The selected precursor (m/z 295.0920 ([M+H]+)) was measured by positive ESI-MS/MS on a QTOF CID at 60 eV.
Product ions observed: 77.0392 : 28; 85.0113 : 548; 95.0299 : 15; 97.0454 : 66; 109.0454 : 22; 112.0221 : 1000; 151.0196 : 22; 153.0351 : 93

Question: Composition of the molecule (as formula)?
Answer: C14H15FN2O2S
Question: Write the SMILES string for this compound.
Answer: Cc1ncsc1CN(C)Cc1ccc(F)cc1C(=O)O
Question: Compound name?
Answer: 5-fluoro-2-({methyl[(4-methyl-1,3-thiazol-5-yl)methyl]amino}methyl)benzoic acid
